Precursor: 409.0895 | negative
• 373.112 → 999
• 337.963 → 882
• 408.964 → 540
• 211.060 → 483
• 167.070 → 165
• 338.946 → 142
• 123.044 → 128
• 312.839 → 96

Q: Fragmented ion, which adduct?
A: [M+Cl]-
Q: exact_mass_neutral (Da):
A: 374.1213
Q: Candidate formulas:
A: C16H22O10 (-3.2 ppm), C15H21Cl2FN6 (+3.3 ppm), C22H19N2O2P (+4.5 ppm), C20H23ClN2OS (-5.0 ppm); 63 CHNOPSFCl formulas within 5 ppm
Q: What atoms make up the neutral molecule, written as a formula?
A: C16H22O10
Q: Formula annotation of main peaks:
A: 373.112 C16H21O10-; 211.060 C10H11O5-; 167.070 C9H11O3-; 123.044 C7H7O2-
Q: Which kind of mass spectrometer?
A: Orbitrap ID-X
Q: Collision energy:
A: NCE 20
